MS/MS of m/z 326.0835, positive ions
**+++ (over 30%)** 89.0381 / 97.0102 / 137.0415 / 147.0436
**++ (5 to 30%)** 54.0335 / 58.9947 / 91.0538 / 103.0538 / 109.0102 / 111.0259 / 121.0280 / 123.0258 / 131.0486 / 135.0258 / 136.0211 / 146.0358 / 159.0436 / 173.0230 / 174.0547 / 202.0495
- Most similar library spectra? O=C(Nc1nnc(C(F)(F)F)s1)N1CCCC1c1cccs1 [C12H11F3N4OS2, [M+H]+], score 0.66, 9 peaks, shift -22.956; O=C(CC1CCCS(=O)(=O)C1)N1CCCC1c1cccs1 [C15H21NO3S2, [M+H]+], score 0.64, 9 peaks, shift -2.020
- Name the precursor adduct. [M+H]+
- Elemental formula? C18H15NO3S
- PRECURSOR_FORMULA: C18H16NO3S+
- Assign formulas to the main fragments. 202.0495 C11H8NO3+, 147.0436 C9H7O2+, 137.0415 C8H9S+, 135.0258 C8H7S+, 131.0486 C9H7O+, 123.0258 C7H7S+, 103.0538 C8H7+, 97.0102 C5H5S+
- Mass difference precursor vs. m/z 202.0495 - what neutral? C7H8S
- Resolved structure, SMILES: O=C(c1cc(=O)c2ccccc2o1)N1CCC(c2cccs2)C1
- Which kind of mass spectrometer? Orbitrap ID-X
- Energy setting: 60% (normalized)
